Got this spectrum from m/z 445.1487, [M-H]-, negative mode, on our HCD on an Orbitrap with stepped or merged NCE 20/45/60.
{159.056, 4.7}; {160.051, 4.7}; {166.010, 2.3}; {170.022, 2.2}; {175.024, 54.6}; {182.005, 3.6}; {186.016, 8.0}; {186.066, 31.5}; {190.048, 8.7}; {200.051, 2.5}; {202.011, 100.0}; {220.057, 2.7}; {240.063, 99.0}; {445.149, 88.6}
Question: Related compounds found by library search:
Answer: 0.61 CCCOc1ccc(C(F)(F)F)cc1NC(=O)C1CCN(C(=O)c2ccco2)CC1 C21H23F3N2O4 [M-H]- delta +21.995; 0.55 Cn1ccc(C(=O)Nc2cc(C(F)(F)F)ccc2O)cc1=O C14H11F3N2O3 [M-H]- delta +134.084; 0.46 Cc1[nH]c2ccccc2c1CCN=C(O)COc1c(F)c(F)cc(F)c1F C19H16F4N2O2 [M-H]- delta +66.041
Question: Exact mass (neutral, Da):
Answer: 446.1566
Question: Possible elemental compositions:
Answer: C22H21F3N4O3 (-1.3 ppm), C17H30ClF6O2P (-3.7 ppm), C26H29Cl2FO (-4.4 ppm), C17H32FO8PS (+4.5 ppm), C20H29ClFN2O4P (+5.0 ppm); 123 CHNOPSFCl formulas within 5 ppm
Question: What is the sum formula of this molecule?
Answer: C22H21F3N4O3
Question: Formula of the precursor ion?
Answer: C22H20F3N4O3-
Question: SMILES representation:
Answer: COc1ccc(C(F)(F)F)cc1NC(=O)C1CCCN(c2ccc(-c3ccco3)nn2)C1
